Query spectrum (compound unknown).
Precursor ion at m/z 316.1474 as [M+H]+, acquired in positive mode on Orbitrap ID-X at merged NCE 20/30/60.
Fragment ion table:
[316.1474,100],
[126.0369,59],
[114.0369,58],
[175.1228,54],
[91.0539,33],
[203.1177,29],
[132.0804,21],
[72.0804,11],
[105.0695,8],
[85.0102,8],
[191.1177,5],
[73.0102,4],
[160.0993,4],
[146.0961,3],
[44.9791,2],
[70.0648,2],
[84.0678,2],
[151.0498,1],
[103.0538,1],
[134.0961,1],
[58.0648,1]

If [M+H]+ is correct, the neutral compound is 316.1474 - 1.0073 = 315.1401 Da.
16 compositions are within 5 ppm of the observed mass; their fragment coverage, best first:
C17H21N3OS -1.3 ppm, 100%
C14H22FN3O2S -4.9 ppm, 100%
C10H18FN9S +3.6 ppm, 88%
C9H23ClFN7S -2.2 ppm, 59%
Rather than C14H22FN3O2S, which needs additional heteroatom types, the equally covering C17H21N3OS is selected (-1.3 ppm, RDBE 9).
Explained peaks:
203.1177 C12H15N2O+, loss of C5H7NS
175.1228 C11H15N2+, loss of C6H7NOS
132.0804 C9H10N+, loss of C8H12N2OS
126.0369 C6H8NS+, loss of C11H14N2O
114.0369 C5H8NS+, loss of C12H14N2O
91.0539 C7H7+, loss of C10H15N3OS; benzyl/tropylium
72.0804 C4H10N+, loss of C13H12N2OS
Parts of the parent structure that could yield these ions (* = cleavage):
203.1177 *CN1CCN(Cc2ccccc2)C(=O)C1
132.0804 *CCN(*)Cc1ccccc1
126.0369 *Cc1sc(C)nc1C
114.0369 *c1sc(C)nc1C
Structure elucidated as Cc1nc(C)c(CN2CCN(Cc3ccccc3)C(=O)C2)s1; its formula is C17H21N3OS.
